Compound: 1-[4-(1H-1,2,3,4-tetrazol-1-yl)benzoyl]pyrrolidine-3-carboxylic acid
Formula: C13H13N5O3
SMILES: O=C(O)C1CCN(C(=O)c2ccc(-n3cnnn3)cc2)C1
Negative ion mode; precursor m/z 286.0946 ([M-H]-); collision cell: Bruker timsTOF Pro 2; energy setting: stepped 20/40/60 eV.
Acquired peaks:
# Dominant, >30%
214.098 117.046 172.052 286.094 242.104 114.057 160.051 116.038
# Intermediate, 5-30%
258.087 142.041 145.041
# Minor, <5%
187.086 146.048 231.076
CCS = 172.2
